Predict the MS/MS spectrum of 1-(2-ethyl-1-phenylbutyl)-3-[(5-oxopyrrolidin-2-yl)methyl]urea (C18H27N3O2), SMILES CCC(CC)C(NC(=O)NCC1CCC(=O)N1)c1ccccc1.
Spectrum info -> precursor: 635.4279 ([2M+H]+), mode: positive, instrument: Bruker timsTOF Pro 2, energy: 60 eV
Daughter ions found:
91.0545:81[C7H7+] 98.0598:40[C5H8NO+] 105.0705:74 115.0869:100[C5H11N2O+] 119.0861:38 141.0665:44[C6H9N2O2+] 158.0933:50[C6H12N3O2+]
CCS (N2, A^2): 254.7
